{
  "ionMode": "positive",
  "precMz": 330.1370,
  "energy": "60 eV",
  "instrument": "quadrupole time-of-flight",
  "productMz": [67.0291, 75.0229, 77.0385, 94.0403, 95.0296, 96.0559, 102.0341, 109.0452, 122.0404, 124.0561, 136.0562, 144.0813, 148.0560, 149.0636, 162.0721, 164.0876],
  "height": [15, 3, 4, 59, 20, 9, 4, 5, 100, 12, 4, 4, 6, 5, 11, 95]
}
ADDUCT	[M+H]+
PRECURSOR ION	C16H17FN5O2+
FRAGMENTS	164.0876 C10H11FN+, 162.0721 C10H9FN+, 148.0560 C9H7FN+, 124.0561 C7H7FN+, 122.0404 C7H5FN+, 96.0559 C4H6N3+, 95.0296 C6H4F+, 94.0403 C4H4N3+
DIAGNOSTIC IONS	109.0452 = fluorobenzyl
FORMULA	C16H16FN5O2
SMILES	Nc1nccnc1C(=O)NC1CCCN(c2ccccc2F)C1=O
